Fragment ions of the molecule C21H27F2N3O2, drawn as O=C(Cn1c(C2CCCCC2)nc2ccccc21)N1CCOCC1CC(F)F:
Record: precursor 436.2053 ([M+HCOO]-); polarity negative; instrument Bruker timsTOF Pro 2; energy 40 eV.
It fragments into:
# moderate (5-30%)
350.186,320.175,239.120,199.125,198.116,87.025
# major (30-100%)
257.130,213.140
CCS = 200.5
